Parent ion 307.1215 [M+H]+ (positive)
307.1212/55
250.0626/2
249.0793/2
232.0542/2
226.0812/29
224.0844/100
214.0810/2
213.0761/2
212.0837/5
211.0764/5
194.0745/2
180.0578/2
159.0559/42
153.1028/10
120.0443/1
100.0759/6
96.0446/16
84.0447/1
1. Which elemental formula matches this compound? C16H19ClN2O2
2. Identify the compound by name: 2-(3-chlorophenyl)-5-methyl-4-[(5-methyl-1,3-oxazol-2-yl)methyl]morpholine
3. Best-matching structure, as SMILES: C1(c2cccc(Cl)c2)CN(Cc2ncc(C)o2)C(C)CO1
4. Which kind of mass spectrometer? Bruker timsTOF Pro 2
5. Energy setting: 20 eV
6. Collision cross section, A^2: 174.0
